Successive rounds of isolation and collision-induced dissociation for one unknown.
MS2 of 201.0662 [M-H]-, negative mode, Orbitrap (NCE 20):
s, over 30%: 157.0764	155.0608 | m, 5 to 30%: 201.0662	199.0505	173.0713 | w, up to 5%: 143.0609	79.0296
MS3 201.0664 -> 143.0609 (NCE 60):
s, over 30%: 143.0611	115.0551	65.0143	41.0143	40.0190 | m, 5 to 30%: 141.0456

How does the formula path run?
C11H9N2O2- -(C2H2O2)-> C9H7N2-
Q: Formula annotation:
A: C11H10N2O2
Q: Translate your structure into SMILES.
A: O=C(O)Cn1ccc(-c2ccccc2)n1
